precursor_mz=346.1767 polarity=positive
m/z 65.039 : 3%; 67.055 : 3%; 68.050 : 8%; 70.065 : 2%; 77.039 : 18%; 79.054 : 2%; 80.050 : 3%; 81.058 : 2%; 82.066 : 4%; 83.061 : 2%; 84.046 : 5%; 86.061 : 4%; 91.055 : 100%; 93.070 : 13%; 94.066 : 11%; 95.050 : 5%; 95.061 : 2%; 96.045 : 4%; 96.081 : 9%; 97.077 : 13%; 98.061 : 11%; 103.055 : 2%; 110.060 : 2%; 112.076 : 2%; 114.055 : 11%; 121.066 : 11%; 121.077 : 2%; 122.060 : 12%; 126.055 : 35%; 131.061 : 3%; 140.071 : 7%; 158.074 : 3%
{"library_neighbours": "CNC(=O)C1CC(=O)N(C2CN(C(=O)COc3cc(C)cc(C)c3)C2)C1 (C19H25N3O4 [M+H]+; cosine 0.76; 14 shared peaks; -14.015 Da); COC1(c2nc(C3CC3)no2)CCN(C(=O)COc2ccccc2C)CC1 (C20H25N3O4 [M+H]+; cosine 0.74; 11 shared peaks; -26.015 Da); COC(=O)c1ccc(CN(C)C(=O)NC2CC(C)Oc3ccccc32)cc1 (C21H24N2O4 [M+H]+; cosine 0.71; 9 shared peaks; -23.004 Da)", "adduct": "[M+H]+", "formula": "C18H23N3O4", "fragments": "126.055 C6H8NO2+; 122.060 C7H8NO+; 121.066 C8H9O+; 114.055 C5H8NO2+; 97.077 C5H9N2+; 93.070 C7H9+; 91.055 C7H7+; 77.039 C6H5+", "smiles": "CNC(=O)C1CC(=O)N(C2CN(C(=O)COc3ccc(C)cc3)C2)C1", "name": "N-methyl-1-{1-[2-(4-methylphenoxy)acetyl]azetidin-3-yl}-5-oxopyrrolidine-3-carboxamide", "instrument": "Bruker timsTOF Pro 2", "collision_energy": "60 eV", "ccs": "188.0"}
